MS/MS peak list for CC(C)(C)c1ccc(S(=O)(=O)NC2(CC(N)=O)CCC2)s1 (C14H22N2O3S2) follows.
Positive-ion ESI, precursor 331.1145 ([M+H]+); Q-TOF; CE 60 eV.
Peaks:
127.0582:100[C7H11S+] 124.0346:12[C7H8S+] 111.0268:19 106.0778:19 105.0701:41 99.0268:14 97.0107:16 93.0701:26 91.0548:58 79.0541:21[C6H7+] 77.0384:32[C6H5+] 70.0652:19[C4H8N+]
